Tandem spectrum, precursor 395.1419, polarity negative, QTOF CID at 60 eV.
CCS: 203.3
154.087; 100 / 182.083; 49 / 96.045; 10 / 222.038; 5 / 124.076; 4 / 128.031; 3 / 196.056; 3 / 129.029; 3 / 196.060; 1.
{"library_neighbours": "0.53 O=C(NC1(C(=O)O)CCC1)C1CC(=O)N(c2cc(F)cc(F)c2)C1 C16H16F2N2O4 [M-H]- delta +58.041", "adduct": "[M-H]-", "formula": "C19H22F2N2O5", "fragments": "222.038 C11H6F2NO2-, 182.083 C9H12NO3-, 154.087 C8H12NO2-, 128.031 C6H4F2N-, 124.076 C7H10NO-, 96.045 C5H6NO-", "smiles": "C1(=O)CC(C(=O)N(CCC(=O)O)C2CCOCC2)CN1c1cc(F)cc(F)c1"}
